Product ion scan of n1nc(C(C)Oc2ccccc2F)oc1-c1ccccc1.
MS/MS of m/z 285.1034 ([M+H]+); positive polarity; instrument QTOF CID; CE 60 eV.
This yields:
strong (>30%): 77.0389 91.0423 105.0344 118.0533
medium (5-30%): 91.0547 95.0298 103.0423 104.0501 109.0455 115.0549 117.0704 130.0657 145.0765 173.0716
weak (<5%): 75.0228
